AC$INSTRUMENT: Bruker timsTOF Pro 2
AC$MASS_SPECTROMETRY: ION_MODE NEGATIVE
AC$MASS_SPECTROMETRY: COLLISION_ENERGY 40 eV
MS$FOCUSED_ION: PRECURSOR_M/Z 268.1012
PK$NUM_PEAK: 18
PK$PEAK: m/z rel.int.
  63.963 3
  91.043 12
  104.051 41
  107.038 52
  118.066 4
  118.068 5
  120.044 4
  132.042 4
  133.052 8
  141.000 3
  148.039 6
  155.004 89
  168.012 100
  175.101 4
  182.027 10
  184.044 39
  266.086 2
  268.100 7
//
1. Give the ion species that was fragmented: [M-H]-
2. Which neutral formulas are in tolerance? C13H19NO3S (-0.3 ppm), C8H20ClN5OS (+2.9 ppm), C9H19NO8 (-9.6 ppm); 19 CHNOPSFCl formulas within 10 ppm
3. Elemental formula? C13H19NO3S
4. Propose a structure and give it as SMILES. C1CCC(O)C1Nc1ccc(S(=O)(=O)CC)cc1
